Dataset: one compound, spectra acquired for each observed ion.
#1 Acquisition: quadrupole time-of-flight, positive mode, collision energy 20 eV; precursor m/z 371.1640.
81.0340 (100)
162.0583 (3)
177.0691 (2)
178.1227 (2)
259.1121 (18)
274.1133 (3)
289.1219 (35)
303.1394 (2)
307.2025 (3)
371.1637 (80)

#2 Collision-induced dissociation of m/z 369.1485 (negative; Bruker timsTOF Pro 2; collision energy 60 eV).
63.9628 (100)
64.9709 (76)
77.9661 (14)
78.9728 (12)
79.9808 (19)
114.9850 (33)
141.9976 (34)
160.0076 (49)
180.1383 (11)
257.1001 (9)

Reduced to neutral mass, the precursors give 370.1567 from 371.1640 as [M+H]+; 370.1558 from 369.1485 as [M-H]-.
{"formula": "C17H26N2O5S", "fragments": "from the [M-H]- precursor, 160.0076 C5H6NO3S-; 141.9976 C5H4NO2S-; 114.9850 C4H3O2S-; 64.9709 HO2S-; 63.9628 O2S-", "smiles": "O=C(C1CCOCC1)N1CCCC(CS(=O)(=O)NCc2ccco2)C1"}
